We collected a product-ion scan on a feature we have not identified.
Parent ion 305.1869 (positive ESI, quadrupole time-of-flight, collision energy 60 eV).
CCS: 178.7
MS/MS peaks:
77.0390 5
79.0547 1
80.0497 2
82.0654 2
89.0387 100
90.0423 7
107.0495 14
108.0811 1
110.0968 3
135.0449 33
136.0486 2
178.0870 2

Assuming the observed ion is [M+H]+, M is 305.1869 - 1.0073 = 304.1796 Da.
Mass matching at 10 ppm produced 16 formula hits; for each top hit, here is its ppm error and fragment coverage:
C10H24N8OS +0.8 ppm, 41%
C17H24N2O3 +3.1 ppm, 99%
C15H21FN6 -5.1 ppm, 76%
C12H25ClN6O +5.9 ppm, 30%
C12H22F2N6O -8.9 ppm, 40%
m/z 135.0449: C8H7O2+ (C17H24N2O3); unassigned (C15H21FN6).
Fragment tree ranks C17H24N2O3 first (+3.1 ppm, RDBE 7).
Reading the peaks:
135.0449 C8H7O2+, loss of C9H18N2O
110.0968 C7H12N+, loss of C10H13NO3
107.0495 C7H7O+, loss of C10H18N2O2
89.0387 C7H5+, loss of C10H20N2O3
77.0390 C6H5+, loss of C11H20N2O3; phenyl
Result: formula C17H24N2O3, SMILES c1c(CO)cccc1C(=O)N1CCOC2CCN(CC)CC21
